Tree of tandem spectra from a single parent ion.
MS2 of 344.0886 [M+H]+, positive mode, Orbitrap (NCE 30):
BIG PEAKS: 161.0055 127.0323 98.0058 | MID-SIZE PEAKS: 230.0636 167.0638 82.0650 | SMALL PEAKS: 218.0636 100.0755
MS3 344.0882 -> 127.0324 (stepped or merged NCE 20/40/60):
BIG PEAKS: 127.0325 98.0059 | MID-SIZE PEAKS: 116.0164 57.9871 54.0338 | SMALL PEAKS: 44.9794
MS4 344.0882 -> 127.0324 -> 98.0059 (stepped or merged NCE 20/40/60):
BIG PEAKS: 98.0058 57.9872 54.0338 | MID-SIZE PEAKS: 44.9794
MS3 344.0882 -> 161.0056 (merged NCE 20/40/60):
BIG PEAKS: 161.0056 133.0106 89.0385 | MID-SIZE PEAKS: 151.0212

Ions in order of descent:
C17H18N3OS2+ -(C12H11NOS)-> C5H7N2S+ -(CH3N)-> C4H4NS+
C17H18N3OS2+ -(C8H13N3S)-> C9H5OS+
Q: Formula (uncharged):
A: C17H17N3OS2
Q: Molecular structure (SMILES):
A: c1(C(=O)NCC2CCN2Cc2nccs2)csc2ccccc12
